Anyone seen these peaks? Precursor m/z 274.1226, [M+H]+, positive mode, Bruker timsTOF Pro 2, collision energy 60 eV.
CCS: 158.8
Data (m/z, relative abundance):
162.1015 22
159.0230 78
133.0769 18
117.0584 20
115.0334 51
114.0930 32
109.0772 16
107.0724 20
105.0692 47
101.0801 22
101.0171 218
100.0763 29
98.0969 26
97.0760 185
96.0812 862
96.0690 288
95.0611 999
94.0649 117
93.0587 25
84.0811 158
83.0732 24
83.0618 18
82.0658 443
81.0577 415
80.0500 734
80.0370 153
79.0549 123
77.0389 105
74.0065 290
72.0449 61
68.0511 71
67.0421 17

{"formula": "C11H19N3O3S", "smiles": "n1(C)cc(S(=O)(=O)N2CC(C)C(CO)C2)nc1C", "name": "[(3S,4S)-1-[(1,2-dimethyl-1H-imidazol-4-yl)sulfonyl]-4-methylpyrrolidin-3-yl]methanol"}
